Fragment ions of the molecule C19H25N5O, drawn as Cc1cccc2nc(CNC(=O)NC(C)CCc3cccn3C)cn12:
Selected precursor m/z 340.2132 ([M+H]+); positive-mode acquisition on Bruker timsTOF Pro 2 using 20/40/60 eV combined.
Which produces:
145.077:999[C9H9N2+] 162.103:398[C9H12N3+] 188.082:195[C10H10N3O+] 119.061:84[C7H7N2+] 340.214:62[C19H26N5O+] 117.046:37[C7H5N2+] 92.051:23[C6H6N+] 94.066:21[C6H8N+]
